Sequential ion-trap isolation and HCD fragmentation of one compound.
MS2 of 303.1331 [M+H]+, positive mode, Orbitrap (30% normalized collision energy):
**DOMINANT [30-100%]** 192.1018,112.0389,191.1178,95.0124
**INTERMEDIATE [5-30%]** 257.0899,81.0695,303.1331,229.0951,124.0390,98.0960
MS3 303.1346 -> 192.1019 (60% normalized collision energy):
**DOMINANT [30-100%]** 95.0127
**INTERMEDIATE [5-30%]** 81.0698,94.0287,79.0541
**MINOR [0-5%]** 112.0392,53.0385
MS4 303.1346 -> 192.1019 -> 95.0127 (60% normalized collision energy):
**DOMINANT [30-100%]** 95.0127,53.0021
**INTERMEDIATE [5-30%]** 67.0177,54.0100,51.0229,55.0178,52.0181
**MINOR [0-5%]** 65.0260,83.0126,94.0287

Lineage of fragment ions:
C16H19N2O4+ -(C5H5NO2)-> C11H14NO2+ -(C6H11N)-> C5H3O2+
What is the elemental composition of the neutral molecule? C16H18N2O4
Structure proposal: O=C(NC1CCCCC1NC(=O)c1ccco1)c1ccco1
